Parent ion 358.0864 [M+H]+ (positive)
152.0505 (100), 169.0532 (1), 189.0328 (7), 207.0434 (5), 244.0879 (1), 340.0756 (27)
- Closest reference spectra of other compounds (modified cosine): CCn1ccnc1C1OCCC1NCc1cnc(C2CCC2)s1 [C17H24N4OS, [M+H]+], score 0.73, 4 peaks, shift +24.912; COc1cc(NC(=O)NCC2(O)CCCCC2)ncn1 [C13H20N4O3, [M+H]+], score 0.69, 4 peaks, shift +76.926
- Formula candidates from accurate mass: C17H12F5NO2 (+0.9 ppm), C14H16FN3O5S (-1.0 ppm), C7H19ClF3N7S2 (+2.0 ppm), C11H14F3N3O7 (+2.1 ppm), C9H16F5N3O4S (+2.7 ppm); 56 CHNOPSFCl formulas within 5 ppm
- Give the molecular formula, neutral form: C14H16FN3O5S
- Can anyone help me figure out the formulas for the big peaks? 340.0756 C14H15FN3O4S+; 189.0328 C6H9N2O3S+; 152.0505 C8H7FNO+
- Canonical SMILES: COCCn1cc(S(=O)(=O)Nc2c(F)ccc(C)c2C(=O)O)cn1
- Which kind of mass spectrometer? Orbitrap ID-X
- Energy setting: NCE 15%
